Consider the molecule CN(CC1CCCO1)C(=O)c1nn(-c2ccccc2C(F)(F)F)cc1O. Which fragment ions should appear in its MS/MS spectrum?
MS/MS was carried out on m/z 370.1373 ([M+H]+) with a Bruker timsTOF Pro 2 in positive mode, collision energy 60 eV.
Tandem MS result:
98.0967 3
116.1078 4
127.0362 21
134.0409 6
145.0267 18
152.0316 58
172.0375 15
179.0419 6
180.0259 3
255.0383 100
